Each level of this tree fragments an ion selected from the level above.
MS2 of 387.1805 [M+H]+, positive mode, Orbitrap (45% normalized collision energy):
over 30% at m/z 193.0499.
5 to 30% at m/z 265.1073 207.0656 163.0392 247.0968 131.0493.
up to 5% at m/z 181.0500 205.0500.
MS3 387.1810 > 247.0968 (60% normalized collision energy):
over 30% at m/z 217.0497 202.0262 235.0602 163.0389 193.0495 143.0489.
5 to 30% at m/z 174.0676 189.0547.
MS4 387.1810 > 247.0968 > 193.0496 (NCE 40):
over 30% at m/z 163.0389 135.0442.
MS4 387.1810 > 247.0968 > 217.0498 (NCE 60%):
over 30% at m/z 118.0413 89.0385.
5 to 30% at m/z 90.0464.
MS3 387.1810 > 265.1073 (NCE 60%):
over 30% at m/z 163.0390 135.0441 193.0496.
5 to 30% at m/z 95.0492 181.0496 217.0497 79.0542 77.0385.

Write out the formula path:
C22H27O6+ -(C8H12O2)-> C14H15O4+ -(C4H6)-> C10H9O4+
C22H27O6+ -(C8H12O2)-> C14H15O4+ -(C2H6)-> C12H9O4+
C22H27O6+ -(C8H10O)-> C14H17O5+
Assigned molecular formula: C22H26O6. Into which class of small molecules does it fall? Flavonoids / Flavans. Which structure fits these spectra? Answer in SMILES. c1cccc(C2CC(=O)c3c(OC)cc(OC)c(CC(O)C(C)(C)O)c3O2)c1. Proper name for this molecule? 8-(2,3-dihydroxy-3-methylbutyl)-5,7-dimethoxy-2-phenyl-2,3-dihydrochromen-4-one.
